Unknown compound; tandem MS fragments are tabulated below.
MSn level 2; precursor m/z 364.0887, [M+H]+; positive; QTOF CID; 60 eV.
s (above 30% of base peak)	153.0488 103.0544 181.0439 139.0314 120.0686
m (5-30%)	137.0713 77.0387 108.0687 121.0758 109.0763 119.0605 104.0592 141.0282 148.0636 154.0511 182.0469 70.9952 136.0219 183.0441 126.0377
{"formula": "C17H18ClN3O2S", "groups": "amide; lactam; benzene ring; thiazole; aryl chloride", "smiles": "O=C(Cc1csc(N2CCCC2=O)n1)NCCc1ccc(Cl)cc1", "name": "N-[2-(4-chlorophenyl)ethyl]-2-[2-(2-oxopyrrolidin-1-yl)-1,3-thiazol-4-yl]acetamide"}
